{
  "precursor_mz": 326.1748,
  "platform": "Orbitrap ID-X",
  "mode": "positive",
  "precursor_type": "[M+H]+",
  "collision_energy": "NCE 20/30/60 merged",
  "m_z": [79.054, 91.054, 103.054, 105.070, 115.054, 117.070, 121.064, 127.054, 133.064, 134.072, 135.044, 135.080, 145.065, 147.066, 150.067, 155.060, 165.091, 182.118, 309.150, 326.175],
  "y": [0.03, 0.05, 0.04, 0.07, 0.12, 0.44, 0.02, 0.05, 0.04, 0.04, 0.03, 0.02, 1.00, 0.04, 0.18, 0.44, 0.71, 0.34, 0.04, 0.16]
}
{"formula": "C20H23NO3", "smiles": "COc1ccc(CCNC(=O)C2CC2c2ccccc2)cc1OC"}
